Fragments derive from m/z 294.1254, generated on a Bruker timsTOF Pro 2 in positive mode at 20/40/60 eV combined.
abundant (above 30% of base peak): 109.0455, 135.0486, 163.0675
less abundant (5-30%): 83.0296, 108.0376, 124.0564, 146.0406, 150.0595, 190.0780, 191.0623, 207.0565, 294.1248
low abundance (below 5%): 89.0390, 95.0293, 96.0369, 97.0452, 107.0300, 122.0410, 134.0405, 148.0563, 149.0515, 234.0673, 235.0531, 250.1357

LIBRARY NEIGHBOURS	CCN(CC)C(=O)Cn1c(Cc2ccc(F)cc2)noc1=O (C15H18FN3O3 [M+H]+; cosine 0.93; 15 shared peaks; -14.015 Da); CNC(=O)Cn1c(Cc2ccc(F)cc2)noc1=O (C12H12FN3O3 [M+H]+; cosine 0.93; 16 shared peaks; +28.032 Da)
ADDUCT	[M+H]+
FORMULA	C14H16FN3O3
FRAGMENTS	191.0623 C10H8FN2O+, 163.0675 C9H8FN2+, 109.0455 C7H6F+
RDBE	8
SMILES	CCCNC(=O)Cn1c(Cc2ccc(F)cc2)noc1=O
